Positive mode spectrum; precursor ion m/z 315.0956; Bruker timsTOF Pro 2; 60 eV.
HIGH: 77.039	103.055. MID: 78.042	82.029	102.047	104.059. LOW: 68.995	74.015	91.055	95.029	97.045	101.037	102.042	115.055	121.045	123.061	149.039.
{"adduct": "[M+H]+", "formula": "C14H13F3N2O3", "groups": "amide; benzene ring; trifluoromethyl", "smiles": "Cc1cc(C(=O)NCCc2ccc(OC(F)(F)F)cc2)on1"}
